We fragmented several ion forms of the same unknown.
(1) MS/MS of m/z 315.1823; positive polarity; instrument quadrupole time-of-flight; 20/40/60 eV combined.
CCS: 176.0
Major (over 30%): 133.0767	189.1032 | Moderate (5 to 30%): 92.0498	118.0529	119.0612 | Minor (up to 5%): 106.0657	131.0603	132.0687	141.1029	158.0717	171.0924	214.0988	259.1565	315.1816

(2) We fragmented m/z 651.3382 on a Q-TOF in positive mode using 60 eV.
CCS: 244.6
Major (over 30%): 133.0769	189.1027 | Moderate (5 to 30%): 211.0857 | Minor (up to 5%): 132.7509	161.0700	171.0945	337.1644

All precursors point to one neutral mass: 314.1750 from 315.1823 as [M+H]+, 314.1745 from 651.3382 as [2M+Na]+.
Question: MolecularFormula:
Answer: C17H22N4O2
Question: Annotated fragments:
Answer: from the [2M+Na]+ precursor, 337.1644 C17H22N4NaO2+, 211.0857 C13H11N2O+, 189.1027 C11H13N2O+, 133.0769 C8H9N2+
Question: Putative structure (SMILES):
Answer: CC1CN(Cc2noc(C(C)(C)C)n2)c2ccccc2NC1=O
Question: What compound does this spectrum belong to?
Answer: 5-[(5-tert-butyl-1,2,4-oxadiazol-3-yl)methyl]-3-methyl-2,3,4,5-tetrahydro-1H-1,5-benzodiazepin-2-one
